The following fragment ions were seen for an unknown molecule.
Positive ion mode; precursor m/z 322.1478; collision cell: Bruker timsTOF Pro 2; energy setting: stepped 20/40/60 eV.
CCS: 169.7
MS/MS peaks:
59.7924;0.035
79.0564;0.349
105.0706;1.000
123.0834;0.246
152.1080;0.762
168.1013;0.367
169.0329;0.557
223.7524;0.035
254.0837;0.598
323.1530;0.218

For [M+H-H2O]+ the neutral molecule weighs 322.1478 + 17.0033 = 339.1511.
Mass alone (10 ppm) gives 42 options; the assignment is C17H25NO4S, error +1.9 ppm, RDBE 6.
Peak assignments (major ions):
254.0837 C12H16NO3S+, loss of C5H8
169.0329 C8H9O2S+, loss of C9H15NO
168.1013 C9H14NO2+, loss of C8H10OS
152.1080 C9H14NO+, loss of C8H10O2S
105.0706 C8H9+, loss of C9H15NO3S
Pieces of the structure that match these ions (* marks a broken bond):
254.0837 *C1COCCN1S(=O)(=O)c1ccc(C)cc1C
169.0329 *S(=O)(=O)c1ccc(C)cc1C
168.1013 *N1CCOCC1C1CCCC1O
152.1080 *C1CCCC1C1COCCN1*
Pretty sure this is Cc1ccc(S(=O)(=O)N2CCOCC2C2CCCC2O)c(C)c1 - formula checks out as C17H25NO4S.
